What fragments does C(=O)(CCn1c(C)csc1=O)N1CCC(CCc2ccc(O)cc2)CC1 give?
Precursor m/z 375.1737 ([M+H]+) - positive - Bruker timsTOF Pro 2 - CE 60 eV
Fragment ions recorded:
73.0108 6
77.0393 3 C6H5+
100.0220 21 C4H6NS+
107.0496 48 C7H7O+
116.0168 100 C4H6NOS+
128.0168 10 C5H6NOS+
133.0650 7 C9H9O+
170.0268 4 C7H8NO2S+
204.1398 5 C13H18NO+
206.1550 25 C13H20NO+
260.1648 6 C16H22NO2+
CCS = 195.2
